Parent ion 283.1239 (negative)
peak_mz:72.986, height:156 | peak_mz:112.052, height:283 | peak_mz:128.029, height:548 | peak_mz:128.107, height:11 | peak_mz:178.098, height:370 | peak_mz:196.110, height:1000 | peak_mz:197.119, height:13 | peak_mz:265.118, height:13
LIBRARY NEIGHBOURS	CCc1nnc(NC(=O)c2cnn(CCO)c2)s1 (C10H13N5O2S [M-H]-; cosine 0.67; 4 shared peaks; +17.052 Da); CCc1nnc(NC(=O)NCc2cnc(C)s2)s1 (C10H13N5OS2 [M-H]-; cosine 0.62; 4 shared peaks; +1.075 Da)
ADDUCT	[M-H]-
CANDIDATE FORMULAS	C20H16N2 (-0.6 ppm), C12H26ClO3P (+1.3 ppm), C12H20N4O2S (+1.7 ppm), C9H18F2N4O4 (+5.5 ppm); 23 CHNOPSFCl formulas within 10 ppm
FORMULA	C12H20N4O2S
PRECURSOR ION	C12H19N4O2S-
FRAGMENTS	128.029 C4H6N3S-
GROUPS	alcohol; urea
SMILES	CCc1nnc(NC(=O)N(C)CC2(O)CCCC2)s1
NAME	3-(5-ethyl-1,3,4-thiadiazol-2-yl)-1-[(1-hydroxycyclopentyl)methyl]-1-methylurea
INSTRUMENT	Bruker timsTOF Pro 2
COLLISION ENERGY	40 eV
CCS	171.4
